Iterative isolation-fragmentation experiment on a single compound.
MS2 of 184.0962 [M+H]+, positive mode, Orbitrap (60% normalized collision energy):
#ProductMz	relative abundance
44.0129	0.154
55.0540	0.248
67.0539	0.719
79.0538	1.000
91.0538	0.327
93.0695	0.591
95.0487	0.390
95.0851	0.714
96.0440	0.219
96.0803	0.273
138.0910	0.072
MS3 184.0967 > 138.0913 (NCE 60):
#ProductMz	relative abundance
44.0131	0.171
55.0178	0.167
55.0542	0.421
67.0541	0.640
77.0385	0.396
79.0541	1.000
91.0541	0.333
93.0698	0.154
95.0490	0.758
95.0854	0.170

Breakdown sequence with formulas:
C9H14NO3+ -(CH2O2)-> C8H12NO+
Question: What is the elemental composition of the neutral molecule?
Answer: C9H13NO3
Question: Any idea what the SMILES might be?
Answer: O=C1CC2CCC(C(=O)O)CC2N1
